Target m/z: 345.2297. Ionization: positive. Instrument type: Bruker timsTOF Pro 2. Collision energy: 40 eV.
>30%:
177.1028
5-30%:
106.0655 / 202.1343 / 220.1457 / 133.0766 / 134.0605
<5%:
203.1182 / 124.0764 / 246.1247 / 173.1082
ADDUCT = [M+H]+
FORMULA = C19H28N4O2
SMILES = CCc1ccnc(C(=O)N2CCN(C(=O)NC3CCCCC3)CC2)c1
